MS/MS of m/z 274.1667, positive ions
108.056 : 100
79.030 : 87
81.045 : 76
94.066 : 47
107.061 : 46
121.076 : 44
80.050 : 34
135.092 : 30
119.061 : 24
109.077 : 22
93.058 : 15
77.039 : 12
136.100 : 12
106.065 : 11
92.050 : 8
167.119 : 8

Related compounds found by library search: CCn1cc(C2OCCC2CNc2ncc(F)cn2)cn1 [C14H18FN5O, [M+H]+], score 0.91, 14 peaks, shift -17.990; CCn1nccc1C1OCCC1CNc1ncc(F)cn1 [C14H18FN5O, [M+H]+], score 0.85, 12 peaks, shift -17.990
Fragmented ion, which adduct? [M+H]+
State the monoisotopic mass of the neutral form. 273.1590
Neutral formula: C14H19N5O
Annotate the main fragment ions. 108.056 C5H6N3+; 107.061 C6H7N2+; 94.066 C6H8N+; 81.045 C4H5N2+; 79.030 C4H3N2+
Putative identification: rac-N-{[(2R,3S)-2-(1-ethyl-1H-pyrazol-4-yl)oxolan-3-yl]methyl}pyrazin-2-amine
Canonical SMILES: CCn1cc(C2OCCC2CNc2cnccn2)cn1
Instrument: Bruker timsTOF Pro 2
Energy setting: 60 eV
Collision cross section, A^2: 164.1
